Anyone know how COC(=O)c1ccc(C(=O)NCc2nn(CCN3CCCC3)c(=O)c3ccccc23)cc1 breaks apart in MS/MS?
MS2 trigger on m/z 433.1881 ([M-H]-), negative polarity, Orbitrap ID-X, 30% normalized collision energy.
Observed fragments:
**strong, 30-100%** 242.1292 406.1775 433.1882
**medium, 5-30%** 102.0343 266.0818 415.1784
**weak, 0-5%** 121.0289
